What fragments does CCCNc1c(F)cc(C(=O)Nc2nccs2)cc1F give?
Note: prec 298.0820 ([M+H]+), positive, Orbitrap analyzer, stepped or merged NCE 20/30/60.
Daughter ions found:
108.024 | 3; 128.030 | 20; 141.038 | 7; 146.041 | 3; 156.025 | 48; 198.073 | 100; 298.083 | 5
